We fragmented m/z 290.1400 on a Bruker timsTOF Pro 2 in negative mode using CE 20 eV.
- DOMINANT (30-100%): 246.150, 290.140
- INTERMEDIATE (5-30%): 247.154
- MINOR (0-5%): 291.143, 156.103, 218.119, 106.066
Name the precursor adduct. [M-H]-. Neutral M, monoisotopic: 291.1471. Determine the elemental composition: C16H21NO4. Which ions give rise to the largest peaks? 246.150 C15H20NO2-. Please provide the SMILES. Cc1ccc(NC(=O)C2OCCC2C(C)C)cc1C(=O)O.
